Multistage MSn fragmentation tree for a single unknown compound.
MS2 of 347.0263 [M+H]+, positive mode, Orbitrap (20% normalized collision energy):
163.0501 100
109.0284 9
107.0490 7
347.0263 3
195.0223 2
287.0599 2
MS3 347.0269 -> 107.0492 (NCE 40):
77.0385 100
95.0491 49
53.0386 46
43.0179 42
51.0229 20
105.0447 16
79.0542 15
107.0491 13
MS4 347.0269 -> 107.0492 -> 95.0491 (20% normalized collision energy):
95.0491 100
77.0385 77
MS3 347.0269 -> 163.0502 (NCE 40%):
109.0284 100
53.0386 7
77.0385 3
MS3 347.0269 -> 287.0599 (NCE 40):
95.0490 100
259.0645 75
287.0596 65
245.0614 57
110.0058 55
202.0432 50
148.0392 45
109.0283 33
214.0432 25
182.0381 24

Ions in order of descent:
C14H11N4O3S2+ -(C6H4N2OS2)-> C8H7N2O2+
C14H11N4O3S2+ -(COS)-> C13H11N4O2S+
formula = C14H10N4O3S2
smiles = Cc1ccc(-c2nnc(CSc3nnc(-c4cccs4)o3)o2)o1
